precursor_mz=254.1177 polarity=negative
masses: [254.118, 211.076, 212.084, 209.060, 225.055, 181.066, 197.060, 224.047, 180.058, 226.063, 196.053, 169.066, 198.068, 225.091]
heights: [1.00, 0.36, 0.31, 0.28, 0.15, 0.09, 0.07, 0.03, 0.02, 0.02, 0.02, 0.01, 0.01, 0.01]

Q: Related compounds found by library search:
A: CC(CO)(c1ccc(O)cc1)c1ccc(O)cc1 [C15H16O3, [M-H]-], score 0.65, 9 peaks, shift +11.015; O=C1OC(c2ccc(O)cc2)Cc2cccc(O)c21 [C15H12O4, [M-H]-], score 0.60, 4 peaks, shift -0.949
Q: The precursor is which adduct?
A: [M-H]-
Q: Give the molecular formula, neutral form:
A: C16H17NO2
Q: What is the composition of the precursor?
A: C16H16NO2-
Q: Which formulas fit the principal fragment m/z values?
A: 212.084 C14H12O2-, 211.076 C14H11O2-, 209.060 C14H9O2-, 197.060 C13H9O2-, 181.066 C13H9O-
Q: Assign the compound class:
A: Benzazepines
Q: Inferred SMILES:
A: C1NCCc2cc(O)c(O)cc2C1c1ccccc1
Q: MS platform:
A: Orbitrap ID-X, MSn scans merged into one pseudo-MS2
Q: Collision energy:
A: stepped or merged NCE 20/40/45/60
